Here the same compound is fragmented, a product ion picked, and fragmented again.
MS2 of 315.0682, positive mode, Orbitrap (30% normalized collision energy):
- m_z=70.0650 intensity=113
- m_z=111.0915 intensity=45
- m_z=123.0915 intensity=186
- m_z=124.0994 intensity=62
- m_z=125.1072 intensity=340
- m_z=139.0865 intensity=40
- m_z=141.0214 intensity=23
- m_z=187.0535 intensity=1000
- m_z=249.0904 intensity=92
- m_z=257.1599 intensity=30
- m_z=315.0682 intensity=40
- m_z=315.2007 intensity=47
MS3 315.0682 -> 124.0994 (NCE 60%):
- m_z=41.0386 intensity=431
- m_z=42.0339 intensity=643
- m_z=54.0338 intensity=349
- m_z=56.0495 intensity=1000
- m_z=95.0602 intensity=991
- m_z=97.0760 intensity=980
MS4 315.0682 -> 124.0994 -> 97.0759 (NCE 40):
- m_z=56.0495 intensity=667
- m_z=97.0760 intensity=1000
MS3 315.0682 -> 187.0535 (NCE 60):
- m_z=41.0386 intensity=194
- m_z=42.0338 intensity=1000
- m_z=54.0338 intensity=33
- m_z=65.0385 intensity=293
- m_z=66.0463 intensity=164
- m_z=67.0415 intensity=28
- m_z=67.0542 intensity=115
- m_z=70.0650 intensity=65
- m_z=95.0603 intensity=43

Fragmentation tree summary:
C12H16ClN4O2S+ -(C5H4ClN2O2S)-> C7H12N2+ -(C2H3)-> C5H9N2+
C12H16ClN4O2S+ -(C5H5ClN2)-> C7H11N2O2S+
Q: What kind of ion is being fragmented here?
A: [M+H]+
Q: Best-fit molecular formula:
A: C12H15ClN4O2S
Q: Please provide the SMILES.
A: CCn1nc(C)c(S(=O)(=O)Nc2ncccc2Cl)c1C
